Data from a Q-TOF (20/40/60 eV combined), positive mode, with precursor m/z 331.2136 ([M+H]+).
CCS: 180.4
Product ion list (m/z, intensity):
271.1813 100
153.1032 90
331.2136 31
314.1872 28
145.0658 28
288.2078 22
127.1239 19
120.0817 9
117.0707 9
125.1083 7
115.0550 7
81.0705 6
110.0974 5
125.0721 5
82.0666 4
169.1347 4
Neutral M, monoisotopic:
330.2056
Which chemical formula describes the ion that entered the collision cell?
C18H27N4O2+
Main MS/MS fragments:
314.1872 C18H24N3O2+; 271.1813 C17H23N2O+; 153.1032 C8H13N2O+
Annotate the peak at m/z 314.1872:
C18H24N3O2+
Losses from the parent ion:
H3N (ammonia) to 314.1872
So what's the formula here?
C18H26N4O2
RDBE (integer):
8
What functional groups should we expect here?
amide, secondary amine, urea, benzene ring, pyrrolidine
Deduced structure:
Cc1ccccc1C(CC(=O)N1C2CCNCC1CC2)NC(N)=O
